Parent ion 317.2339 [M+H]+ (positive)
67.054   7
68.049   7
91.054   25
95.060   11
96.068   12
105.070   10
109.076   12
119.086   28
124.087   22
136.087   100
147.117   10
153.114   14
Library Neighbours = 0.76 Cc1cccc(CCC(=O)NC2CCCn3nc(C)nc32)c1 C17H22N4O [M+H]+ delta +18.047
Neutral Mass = 316.2263
Formula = C18H28N4O
Groups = alcohol; secondary amine
Smiles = Cn1nc(C2CC2)nc1CNC1(CO)C2CC3CC(C2)CC1C3
Instrument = Orbitrap ID-X
Collision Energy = 60% (normalized)
